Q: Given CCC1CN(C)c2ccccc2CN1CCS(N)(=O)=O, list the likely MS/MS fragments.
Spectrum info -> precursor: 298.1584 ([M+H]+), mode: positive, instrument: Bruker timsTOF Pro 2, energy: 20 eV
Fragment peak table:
   ProductMz            I          ion
--------------------------------------
     112.100            4     C6H12N2+
     113.108            4     C6H13N2+
     134.097           23      C9H12N+
     160.043            8   C6H10NO2S+
     162.128           14     C11H16N+
     174.128           47     C12H16N+
     176.144           12     C12H18N+
     177.070           28
     179.085            6
     298.159          100 C14H24N3O2S+
CCS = 164.3
